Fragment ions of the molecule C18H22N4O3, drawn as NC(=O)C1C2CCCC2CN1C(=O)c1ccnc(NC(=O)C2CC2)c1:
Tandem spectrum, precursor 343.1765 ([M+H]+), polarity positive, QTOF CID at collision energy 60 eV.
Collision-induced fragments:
dominant (above 30% of base peak): [189.0665 [C10H9N2O2+] / 161.0716 [C9H9N2O+] / 121.0407 [C6H5N2O+] / 69.0342 [C4H5O+]]
intermediate (5-30%): [230.1303 [C13H16N3O+] / 133.0770 [C8H9N2+] / 95.0246 [C4H3N2O+] / 93.0460 [C5H5N2+]]
minor (below 5%): [213.1013 / 172.0820 / 134.0628 [C8H8NO+] / 132.0663 / 122.0242 [C6H4NO2+] / 116.0502 [C8H6N+] / 94.0535 [C5H6N2+] / 81.0698 [C6H9+]]
Ion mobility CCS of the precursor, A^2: 188.7
